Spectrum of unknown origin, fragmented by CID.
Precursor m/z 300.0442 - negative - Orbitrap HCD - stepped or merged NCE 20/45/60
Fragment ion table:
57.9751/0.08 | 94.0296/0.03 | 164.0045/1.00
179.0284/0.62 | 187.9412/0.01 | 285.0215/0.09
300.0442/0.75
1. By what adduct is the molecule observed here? [M-H]-
2. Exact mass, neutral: 301.0521
3. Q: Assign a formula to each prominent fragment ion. 285.0215 C13H7N3O3S-; 179.0284 C8H7N2OS-; 164.0045 C7H4N2OS-
4. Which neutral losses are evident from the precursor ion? CH3 (a methyl radical) to 285.0215
5. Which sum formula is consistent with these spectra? C14H11N3O3S
6. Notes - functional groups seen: carboxylic acid, methoxy, aniline nitrogen, benzene ring, pyridine, thiazole
7. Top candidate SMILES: COc1ccc2nc(Nc3ncccc3C(=O)O)sc2c1
8. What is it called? 2-[(6-methoxy-1,3-benzothiazol-2-yl)amino]nicotinic acid
